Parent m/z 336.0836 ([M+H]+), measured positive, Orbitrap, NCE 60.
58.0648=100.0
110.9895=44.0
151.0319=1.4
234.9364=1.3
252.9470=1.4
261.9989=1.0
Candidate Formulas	C15H17N3O2S2 (+0.3 ppm), C11H14FN3O8 (-0.5 ppm), C15H14F5NS (-1.2 ppm), C14H19ClFNO3S (+1.5 ppm), C9H15Cl2N9O (-4.0 ppm); 43 CHNOPSFCl formulas within 5 ppm
Formula	C15H17N3O2S2
Fragments	110.9895 C5H3OS+; 58.0648 C3H8N+
Smiles	CCN1CCc2c(sc(NC(=O)c3cccs3)c2C(N)=O)C1
